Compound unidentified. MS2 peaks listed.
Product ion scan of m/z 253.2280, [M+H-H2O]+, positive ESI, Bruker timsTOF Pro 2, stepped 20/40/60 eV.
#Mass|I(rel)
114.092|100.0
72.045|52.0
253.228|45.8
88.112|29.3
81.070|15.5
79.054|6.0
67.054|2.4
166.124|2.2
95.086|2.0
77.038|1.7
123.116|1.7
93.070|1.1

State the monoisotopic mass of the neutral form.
270.2307
Which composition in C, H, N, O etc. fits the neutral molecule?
C15H30N2O2
Deduced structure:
N(CCCC1CCCCC1O)C(=O)N(CC)C(C)C
What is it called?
3-ethyl-1-[3-(2-hydroxycyclohexyl)propyl]-3-(propan-2-yl)urea
